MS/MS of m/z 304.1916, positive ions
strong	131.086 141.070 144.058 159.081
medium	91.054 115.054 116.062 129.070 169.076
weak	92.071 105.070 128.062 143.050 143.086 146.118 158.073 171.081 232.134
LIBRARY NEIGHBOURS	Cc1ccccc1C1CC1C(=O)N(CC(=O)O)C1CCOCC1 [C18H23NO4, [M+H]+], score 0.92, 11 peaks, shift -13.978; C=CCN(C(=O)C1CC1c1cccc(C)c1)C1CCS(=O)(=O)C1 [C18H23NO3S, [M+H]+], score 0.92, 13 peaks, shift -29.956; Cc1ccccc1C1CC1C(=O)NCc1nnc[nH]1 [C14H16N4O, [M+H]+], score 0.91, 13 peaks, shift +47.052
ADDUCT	[M+H]+
NEUTRAL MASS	303.1834
FORMULA	C18H25NO3
GROUPS	amide, alcohol, benzene ring
SMILES	Cc1cccc(C2CC2C(=O)NCC(O)COCC2CC2)c1
INSTRUMENT	Bruker timsTOF Pro 2
COLLISION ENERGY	40 eV
CCS	182.8
